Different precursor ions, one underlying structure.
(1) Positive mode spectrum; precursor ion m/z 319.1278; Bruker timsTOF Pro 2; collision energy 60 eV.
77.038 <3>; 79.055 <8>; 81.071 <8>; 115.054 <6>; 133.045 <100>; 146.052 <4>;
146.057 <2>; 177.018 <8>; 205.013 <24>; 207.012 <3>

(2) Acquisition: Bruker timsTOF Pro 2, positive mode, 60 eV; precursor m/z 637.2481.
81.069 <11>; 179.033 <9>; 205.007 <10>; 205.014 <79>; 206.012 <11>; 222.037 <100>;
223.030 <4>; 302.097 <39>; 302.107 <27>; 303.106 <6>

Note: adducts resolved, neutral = 318.1205 from 319.1278 as [M+H]+; 318.1204 from 637.2481 as [2M+H]+.
Q: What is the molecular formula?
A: C17H19FN2OS
Q: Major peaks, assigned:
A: from the [M+H]+ precursor, 205.013 C11H6FOS+, 177.018 C10H6FS+, 81.071 C6H9+, 79.055 C6H7+
Q: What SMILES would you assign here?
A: C1CC(N)CCC1NC(=O)c1cc(-c2ccc(F)cc2)cs1
Q: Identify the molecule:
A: N-(4-aminocyclohexyl)-4-(4-fluorophenyl)thiophene-2-carboxamide
